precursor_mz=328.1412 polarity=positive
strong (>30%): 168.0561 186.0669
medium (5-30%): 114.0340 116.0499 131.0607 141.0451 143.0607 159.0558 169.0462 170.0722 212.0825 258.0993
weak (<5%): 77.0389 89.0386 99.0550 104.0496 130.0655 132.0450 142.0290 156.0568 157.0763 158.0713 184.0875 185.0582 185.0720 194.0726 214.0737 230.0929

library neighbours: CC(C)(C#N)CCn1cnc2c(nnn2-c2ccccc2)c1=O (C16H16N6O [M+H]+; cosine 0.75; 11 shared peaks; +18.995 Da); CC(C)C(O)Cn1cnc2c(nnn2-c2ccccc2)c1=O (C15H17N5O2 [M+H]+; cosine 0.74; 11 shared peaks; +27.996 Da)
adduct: [M+H]+
neutral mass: 327.1331
formula: C16H17N5O3
smiles: O=c1c2nnn(-c3ccccc3)c2ncn1CCOC1CCOC1
instrument: Bruker timsTOF Pro 2
collision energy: 40 eV
ccs: 170.2
